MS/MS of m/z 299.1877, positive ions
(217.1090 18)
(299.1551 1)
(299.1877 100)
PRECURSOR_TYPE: [M+H]+
Formula: C17H22N4O
Any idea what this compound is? VUT-MK142
Best-matching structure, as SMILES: COc1ccc(Nc2cc(NC3CCCCC3)ncn2)cc1
Instrument: Orbitrap ID-X
Energy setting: 20% (normalized)
